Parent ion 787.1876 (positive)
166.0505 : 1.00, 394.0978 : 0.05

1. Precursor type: [2M+H]+
2. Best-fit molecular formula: C18H17ClFN3O4
3. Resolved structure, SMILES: Cc1cc(O)cc(=O)n1CC(=O)NC1CC(=O)N(c2ccc(Cl)c(F)c2)C1
4. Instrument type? Bruker timsTOF Pro 2
5. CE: 40 eV
6. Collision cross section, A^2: 250.9
